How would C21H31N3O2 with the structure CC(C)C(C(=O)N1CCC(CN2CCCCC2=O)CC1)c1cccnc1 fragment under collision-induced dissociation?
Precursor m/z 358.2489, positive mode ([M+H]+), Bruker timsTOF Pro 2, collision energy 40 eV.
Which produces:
m_z = { 197.166,98.097,134.097,92.050,180.139,358.250,162.092,112.077,106.066,195.150,119.073,168.139 };
I = { 100,75,71,61,29,25,16,9,7,7,6,4 };
ion = ["C11H21N2O+","C6H12N+","C9H12N+","C6H6N+","C11H18NO+","C21H32N3O2+","C10H12NO+","C6H10NO+","C7H8N+","C11H19N2O+","C8H9N+","C10H18NO+"]
